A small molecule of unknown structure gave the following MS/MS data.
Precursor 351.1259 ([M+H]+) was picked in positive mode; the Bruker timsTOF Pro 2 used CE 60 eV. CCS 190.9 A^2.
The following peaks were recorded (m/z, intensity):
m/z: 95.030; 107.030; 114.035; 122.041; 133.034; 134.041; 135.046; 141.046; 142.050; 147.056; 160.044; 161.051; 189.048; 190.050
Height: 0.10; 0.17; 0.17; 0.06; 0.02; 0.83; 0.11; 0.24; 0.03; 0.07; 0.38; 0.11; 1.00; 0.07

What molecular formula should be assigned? C19H15FN4O2
functional_groups: amide; lactam; benzene ring; pyrazole; aryl fluoride
What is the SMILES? O=C1CCc2ccc(NC(=O)c3ccn(-c4ccccc4F)n3)cc2N1
